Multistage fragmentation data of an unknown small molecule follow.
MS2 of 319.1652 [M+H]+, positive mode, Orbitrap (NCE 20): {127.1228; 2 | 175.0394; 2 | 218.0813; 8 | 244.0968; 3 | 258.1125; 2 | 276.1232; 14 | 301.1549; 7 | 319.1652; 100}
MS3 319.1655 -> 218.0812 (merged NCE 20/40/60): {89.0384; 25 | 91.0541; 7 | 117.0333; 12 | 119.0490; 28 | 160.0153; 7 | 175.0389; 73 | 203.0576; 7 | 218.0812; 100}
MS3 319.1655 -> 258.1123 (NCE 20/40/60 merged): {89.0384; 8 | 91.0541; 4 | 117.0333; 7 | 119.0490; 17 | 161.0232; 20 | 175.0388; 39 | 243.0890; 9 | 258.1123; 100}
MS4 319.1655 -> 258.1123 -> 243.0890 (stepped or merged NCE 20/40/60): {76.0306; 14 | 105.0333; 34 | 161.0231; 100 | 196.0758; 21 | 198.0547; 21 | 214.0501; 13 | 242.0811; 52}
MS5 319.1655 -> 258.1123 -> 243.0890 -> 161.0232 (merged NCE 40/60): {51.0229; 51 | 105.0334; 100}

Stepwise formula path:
C17H23N2O4+ -(C5H11NO)-> C12H12NO3+
C17H23N2O4+ -(C2H7NO)-> C15H16NO3+ -(CH3)-> C14H13NO3+ -(C5H8N)-> C9H5O3+
formula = C17H22N2O4
smiles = COc1cccc2cc(C(=O)N3CCN(CC(C)O)CC3)oc12
